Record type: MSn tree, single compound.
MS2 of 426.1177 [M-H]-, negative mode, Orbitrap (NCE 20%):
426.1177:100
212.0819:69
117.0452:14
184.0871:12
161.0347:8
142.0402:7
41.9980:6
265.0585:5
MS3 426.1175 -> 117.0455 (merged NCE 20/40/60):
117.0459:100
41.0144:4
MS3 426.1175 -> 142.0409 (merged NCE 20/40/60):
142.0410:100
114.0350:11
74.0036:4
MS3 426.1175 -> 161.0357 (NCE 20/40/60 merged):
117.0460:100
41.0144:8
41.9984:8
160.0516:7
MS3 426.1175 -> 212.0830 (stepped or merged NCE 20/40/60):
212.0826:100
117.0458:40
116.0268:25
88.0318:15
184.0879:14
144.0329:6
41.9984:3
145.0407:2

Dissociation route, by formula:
C21H15F3N5O2- -(C14H10F3N3O2)-> C7H5N2-
C21H15F3N5O2- -(C13H11F3N2O2)-> C8H4N3-
C21H15F3N5O2- -(C9H5F3N2O)-> C12H10N3O-
Composition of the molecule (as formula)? C21H16F3N5O2. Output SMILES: O=C(c1n[nH]c2ccccc12)N1CCCC1c1nc(-c2cccc(C(F)(F)F)c2)no1. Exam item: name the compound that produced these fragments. 3-(2-{3-[3-(TRIFLUOROMETHYL)PHENYL]-1,2,4-OXADIAZOL-5-YL}PYRROLIDINE-1-CARBONYL)-1H-INDAZOLE.
